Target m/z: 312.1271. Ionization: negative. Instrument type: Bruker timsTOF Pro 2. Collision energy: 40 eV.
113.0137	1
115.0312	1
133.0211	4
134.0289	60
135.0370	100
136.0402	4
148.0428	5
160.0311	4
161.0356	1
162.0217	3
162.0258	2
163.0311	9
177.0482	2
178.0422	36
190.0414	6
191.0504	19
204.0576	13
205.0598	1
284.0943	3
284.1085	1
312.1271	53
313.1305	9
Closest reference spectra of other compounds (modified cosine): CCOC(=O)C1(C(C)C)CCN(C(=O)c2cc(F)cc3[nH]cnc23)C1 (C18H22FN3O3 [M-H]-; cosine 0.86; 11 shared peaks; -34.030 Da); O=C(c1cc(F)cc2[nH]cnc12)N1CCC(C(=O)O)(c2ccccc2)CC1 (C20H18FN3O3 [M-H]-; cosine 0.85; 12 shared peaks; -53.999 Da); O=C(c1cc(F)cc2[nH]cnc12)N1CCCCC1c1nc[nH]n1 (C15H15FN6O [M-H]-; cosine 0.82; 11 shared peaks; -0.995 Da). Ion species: [M-H]-. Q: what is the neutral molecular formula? C16H16FN5O. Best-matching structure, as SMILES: Cn1cc(C2CCCN2C(=O)c2cc(F)cc3[nH]cnc23)cn1.
